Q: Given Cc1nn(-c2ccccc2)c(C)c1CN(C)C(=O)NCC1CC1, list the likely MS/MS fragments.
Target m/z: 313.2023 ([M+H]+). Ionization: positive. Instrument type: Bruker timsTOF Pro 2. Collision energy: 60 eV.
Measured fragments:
ABUNDANT, above 30% of base peak: 77.0386 115.0546 118.0656 128.0521 143.0735 144.0809 158.0961 167.0736 169.0768 185.1081 | LESS ABUNDANT, 5-30%: 91.0543 103.0542 127.0545 129.0594 130.0658 142.0666 157.0868 168.0794 170.0837
CCS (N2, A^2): 181.1
